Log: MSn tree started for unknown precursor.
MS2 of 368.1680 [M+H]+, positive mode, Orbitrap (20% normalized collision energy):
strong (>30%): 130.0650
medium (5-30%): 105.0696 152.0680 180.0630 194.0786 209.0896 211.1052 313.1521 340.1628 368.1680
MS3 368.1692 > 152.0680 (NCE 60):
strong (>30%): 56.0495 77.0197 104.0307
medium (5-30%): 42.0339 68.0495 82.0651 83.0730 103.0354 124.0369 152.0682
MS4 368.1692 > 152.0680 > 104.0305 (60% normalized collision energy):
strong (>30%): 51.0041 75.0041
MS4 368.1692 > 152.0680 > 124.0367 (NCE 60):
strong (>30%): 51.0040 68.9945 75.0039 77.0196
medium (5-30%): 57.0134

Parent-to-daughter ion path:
C17H21F3N5O+ -(C11H12N4O)-> C6H9F3N+ -(C2H5F)-> C4H4F2N+
C17H21F3N5O+ -(C11H12N4O)-> C6H9F3N+ -(C2H4)-> C4H5F3N+
Predicted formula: C17H20F3N5O. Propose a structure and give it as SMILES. Cc1ccc(Cc2nnn(CC(=O)N3CCCC(C(F)(F)F)C3)n2)cc1.
